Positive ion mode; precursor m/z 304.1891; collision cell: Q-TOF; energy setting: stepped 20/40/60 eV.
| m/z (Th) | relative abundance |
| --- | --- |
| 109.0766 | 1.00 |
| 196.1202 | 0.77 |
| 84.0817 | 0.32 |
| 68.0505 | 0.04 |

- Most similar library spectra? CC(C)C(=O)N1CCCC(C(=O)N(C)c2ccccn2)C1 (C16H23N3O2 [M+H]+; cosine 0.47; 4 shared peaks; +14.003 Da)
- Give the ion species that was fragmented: [M+H]+
- Candidate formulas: C11H22FN7O2 (-0.3 ppm), C14H21N7O (+3.5 ppm), C8H23F2N7O3 (-4.0 ppm), C14H29N3S2 (+5.1 ppm), C19H23F2N (+6.5 ppm); 15 CHNOPSFCl formulas within 10 ppm
- Chemical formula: C14H21N7O
- Main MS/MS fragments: 196.1202 C8H14N5O+, 109.0766 C6H9N2+, 84.0817 C5H10N+
- What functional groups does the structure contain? amide, tertiary amine, piperidine, pyrazole
- Tentative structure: Cc1n[nH]c(C)c1CN1CCCC(n2cnc(C(N)=O)n2)C1
